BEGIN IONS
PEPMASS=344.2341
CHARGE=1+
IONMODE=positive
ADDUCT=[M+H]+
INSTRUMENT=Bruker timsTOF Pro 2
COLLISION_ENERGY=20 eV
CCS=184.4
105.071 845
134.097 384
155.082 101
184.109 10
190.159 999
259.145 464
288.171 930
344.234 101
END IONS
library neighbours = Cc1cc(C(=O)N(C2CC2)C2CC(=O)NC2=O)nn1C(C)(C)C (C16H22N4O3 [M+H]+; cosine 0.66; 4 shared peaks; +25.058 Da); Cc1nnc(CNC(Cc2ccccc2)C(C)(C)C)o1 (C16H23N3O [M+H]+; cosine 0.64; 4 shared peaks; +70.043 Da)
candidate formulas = C20H29N3O2 (+2.5 ppm), C15H30ClN7 (+5.0 ppm), C13H26FN9O (+7.0 ppm), C15H27F2N7 (-8.1 ppm); 20 CHNOPSFCl formulas within 10 ppm
formula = C20H29N3O2
fragments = 288.171 C16H22N3O2+; 190.159 C13H20N+; 105.071 C8H9+
rdbe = 8
groups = tertiary amine; benzene ring
smiles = Cc1ccc(CN(Cc2nnc(C3CCCOC3)o2)C(C)(C)C)cc1
name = tert-butyl[(4-methylphenyl)methyl]{[5-(oxan-3-yl)-1,3,4-oxadiazol-2-yl]methyl}amine
